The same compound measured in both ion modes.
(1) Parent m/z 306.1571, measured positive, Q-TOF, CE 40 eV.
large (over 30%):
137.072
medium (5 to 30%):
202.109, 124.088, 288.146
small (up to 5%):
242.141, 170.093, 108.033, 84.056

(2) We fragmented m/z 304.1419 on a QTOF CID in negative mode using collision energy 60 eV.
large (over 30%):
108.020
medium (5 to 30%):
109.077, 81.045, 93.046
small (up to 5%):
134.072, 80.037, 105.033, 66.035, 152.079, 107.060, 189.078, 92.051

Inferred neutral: 305.1498 from 306.1571 as [M+H]+; 305.1492 from 304.1419 as [M-H]-
Q: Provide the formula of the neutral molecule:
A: C14H19N5O3
Q: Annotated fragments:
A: from the [M+H]+ precursor, 288.146 C14H18N5O2+; 242.141 C13H16N5+; 202.109 C10H12N5+; 137.072 C7H9N2O+; 124.088 C6H10N3+
Q: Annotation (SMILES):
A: CCCc1cc(C(=O)Nc2ccn(C(C)(C)C(=O)O)n2)[nH]n1
